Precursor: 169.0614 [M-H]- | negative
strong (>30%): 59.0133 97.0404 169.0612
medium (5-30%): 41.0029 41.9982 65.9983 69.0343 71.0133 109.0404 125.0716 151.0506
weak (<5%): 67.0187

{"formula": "C7H10N2O3", "fragments": "151.0506 C7H7N2O2-; 125.0716 C6H9N2O-; 109.0404 C5H5N2O-; 97.0404 C4H5N2O-; 71.0133 C3H3O2-; 59.0133 C2H3O2-; 41.9982 CNO-; 41.0029 C2HO-", "neutral_losses": "H2O (water) to 151.0506, CO2 (carbon dioxide) to 125.0716, C2H4O2 (acetic acid) to 109.0404", "smiles": "CC1=NNC(=O)C1CCC(=O)O", "instrument": "Orbitrap ID-X, MSn scans merged into one pseudo-MS2", "collision_energy": "stepped or merged NCE 20/30/40/60"}
